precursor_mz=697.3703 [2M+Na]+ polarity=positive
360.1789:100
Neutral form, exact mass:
337.1903
Predicted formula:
C19H23N5O
Instrument:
Bruker timsTOF Pro 2
CE:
stepped 20/40/60 eV
CCS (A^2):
252.3
